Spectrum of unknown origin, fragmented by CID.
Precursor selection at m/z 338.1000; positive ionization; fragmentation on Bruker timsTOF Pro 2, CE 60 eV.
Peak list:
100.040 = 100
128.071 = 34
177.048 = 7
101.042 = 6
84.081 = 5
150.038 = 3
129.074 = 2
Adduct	[M+H]+
Neutral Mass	337.0919
Precursor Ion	C15H20N3O2S2+
Fragments	177.048 C9H9N2S+; 128.071 C6H10NO2+; 100.040 C4H6NO2+
Formula	C15H19N3O2S2
Rdbe	8
Groups	carbamate, thioether, thiophene, pyrimidine
Smiles	Cc1nc(SCCCN2CCOC2=O)c2c(C)c(C)sc2n1
